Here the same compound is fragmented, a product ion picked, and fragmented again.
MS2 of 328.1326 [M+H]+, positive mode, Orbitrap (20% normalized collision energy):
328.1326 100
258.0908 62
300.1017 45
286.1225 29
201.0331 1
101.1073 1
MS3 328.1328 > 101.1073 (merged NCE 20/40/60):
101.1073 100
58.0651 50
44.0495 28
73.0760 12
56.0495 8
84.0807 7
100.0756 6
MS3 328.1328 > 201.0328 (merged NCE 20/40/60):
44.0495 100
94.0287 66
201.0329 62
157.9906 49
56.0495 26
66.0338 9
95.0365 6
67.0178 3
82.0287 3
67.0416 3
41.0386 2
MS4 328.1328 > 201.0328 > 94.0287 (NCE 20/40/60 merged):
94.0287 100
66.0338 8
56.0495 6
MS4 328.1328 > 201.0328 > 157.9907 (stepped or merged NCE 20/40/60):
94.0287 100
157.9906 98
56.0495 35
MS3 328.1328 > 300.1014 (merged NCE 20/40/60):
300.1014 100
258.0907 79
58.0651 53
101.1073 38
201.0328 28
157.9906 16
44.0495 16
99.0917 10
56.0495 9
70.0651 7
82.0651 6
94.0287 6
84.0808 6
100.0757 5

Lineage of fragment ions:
C14H22N3O4S+ -(C9H9NO4S)-> C5H13N2+
C14H22N3O4S+ -(C7H13NO)-> C7H9N2O3S+ -(C2H5NO2S)-> C5H4NO+
C14H22N3O4S+ -(C7H13NO)-> C7H9N2O3S+ -(C2H5N)-> C5H4NO3S+
C14H22N3O4S+ -(C2H4)-> C12H18N3O4S+
Formula: C14H21N3O4S
Smiles: CCOc1ccncc1S(=O)(=O)N1CCCN(C(C)=O)CC1
